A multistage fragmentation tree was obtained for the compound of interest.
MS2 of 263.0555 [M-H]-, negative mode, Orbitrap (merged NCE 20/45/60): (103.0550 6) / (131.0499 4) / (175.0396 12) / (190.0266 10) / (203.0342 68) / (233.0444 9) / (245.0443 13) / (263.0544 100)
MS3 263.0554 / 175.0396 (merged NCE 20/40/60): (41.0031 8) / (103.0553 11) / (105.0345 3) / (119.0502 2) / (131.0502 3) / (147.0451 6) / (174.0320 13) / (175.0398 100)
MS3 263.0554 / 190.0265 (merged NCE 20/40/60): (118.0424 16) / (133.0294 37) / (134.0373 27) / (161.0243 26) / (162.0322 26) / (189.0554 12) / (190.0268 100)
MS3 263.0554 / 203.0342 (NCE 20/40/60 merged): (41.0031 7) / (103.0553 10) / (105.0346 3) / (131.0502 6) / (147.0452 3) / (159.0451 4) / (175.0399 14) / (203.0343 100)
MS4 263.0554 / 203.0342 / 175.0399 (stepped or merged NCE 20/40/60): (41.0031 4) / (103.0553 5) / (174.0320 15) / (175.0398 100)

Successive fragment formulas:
C13H11O6-, minus C3H4O3 gives C10H7O3-
C13H11O6-, minus C3H5O2 gives C10H6O4-
C13H11O6-, minus C2H4O2 gives C11H7O4-, minus CO gives C10H7O3-
1. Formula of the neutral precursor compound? C13H12O6
2. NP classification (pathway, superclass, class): Polyketides / Chromanes / Chromones
3. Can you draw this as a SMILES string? C1OC(C)(O)Cc2oc3cc(O)c(O)cc3c(=O)c21
4. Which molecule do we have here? Penialidin F
